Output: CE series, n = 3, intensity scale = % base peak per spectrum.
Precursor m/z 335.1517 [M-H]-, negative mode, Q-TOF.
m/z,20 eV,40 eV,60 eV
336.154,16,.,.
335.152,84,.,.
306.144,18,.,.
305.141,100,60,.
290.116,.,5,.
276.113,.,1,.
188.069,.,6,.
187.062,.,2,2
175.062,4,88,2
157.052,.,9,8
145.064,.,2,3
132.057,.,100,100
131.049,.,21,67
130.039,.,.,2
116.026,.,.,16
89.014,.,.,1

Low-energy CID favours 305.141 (C18H17N4O-), whereas high-energy CID favours 132.057 (C7H6N3-).
Fragments: 305.141 C18H17N4O-, 175.062 C8H7N4O-, 132.057 C7H6N3-, 131.049 C9H7O-, 116.026 C6H2N3-
Formula: C19H20N4O2
Name: (1-{2-methyl-3H-imidazo[4,5-b]pyridine-7-carbonyl}-3-phenylpyrrolidin-3-yl)methanol
Smiles: Cc1nc2c(C(=O)N3CCC(CO)(c4ccccc4)C3)ccnc2[nH]1
